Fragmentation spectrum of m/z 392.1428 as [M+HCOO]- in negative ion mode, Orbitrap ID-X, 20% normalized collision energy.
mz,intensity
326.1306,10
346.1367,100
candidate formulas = C18H19F2N3O2 (+0.2 ppm), C8H17F4N9O2 (+1.3 ppm), C13H17N9O3 (-2.4 ppm), C10H26FN5O3S2 (-4.4 ppm), C16H24F2NO3P (-4.6 ppm); 31 CHNOPSFCl formulas within 5 ppm
formula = C18H19F2N3O2
name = 3,3-difluoro-N-{3-[(2-oxo-1,2-dihydropyrimidin-1-yl)methyl]phenyl}cyclohexane-1-carboxamide
smiles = O=C(Nc1cccc(Cn2cccnc2=O)c1)C1CCCC(F)(F)C1
